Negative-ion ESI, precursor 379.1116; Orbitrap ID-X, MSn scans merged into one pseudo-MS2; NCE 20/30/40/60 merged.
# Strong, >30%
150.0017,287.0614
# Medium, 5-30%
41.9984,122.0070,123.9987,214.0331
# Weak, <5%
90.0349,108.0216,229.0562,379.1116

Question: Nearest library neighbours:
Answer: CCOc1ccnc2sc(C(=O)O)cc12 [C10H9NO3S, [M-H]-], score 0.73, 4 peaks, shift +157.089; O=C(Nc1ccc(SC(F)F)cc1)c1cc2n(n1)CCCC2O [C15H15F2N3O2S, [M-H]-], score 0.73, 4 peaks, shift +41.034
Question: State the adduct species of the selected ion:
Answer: [M-H]-
Question: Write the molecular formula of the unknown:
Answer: C21H20N2O3S
Question: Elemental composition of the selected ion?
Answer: C21H19N2O3S-
Question: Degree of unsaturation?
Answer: 13
Question: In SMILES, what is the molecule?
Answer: COc1ccc(OCC(=O)Nc2ccc(SCc3cccnc3)cc2)cc1
